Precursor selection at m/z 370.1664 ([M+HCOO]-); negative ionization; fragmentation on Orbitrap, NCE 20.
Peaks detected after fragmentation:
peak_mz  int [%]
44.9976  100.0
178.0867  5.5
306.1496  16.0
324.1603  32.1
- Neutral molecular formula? C20H23NO3
- Elemental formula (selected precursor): C21H24NO5-
- MS2 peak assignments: 324.1603 C20H22NO3-; 306.1496 C20H20NO2-; 178.0867 C10H12NO2-
- Please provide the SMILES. CC(C)Oc1ccc(C(=O)NCC2(O)Cc3ccccc3C2)cc1
